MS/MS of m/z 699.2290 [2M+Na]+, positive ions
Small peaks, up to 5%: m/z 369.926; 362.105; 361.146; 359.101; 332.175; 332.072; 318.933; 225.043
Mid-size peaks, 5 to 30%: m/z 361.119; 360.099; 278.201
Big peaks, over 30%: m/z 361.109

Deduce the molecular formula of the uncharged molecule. C18H18N4OS
Instrument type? Bruker timsTOF Pro 2
CE: 60 eV
Collision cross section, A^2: 271.6
